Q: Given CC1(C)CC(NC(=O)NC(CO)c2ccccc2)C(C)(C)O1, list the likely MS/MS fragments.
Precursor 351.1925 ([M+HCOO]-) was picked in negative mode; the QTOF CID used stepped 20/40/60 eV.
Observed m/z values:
**minor** 84.0818 [C5H10N-]; 132.0441 [C8H6NO-]
**intermediate** 77.0399 [C6H5-]; 184.1335 [C10H18NO2-]; 305.1869 [C17H25N2O3-]; 351.1921
**dominant** 118.0665 [C8H8N-]; 275.1762 [C16H23N2O2-]; 287.1774 [C17H23N2O2-]
